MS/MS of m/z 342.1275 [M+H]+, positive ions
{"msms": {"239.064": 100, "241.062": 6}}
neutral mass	341.1198
formula	C18H19N3O2S
precursor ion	C18H20N3O2S+
smiles	OC1CN(Cc2cn(-c3ccccc3)nc2-c2cccs2)CC1O
instrument	Bruker timsTOF Pro 2
collision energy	20 eV
ccs	182.9
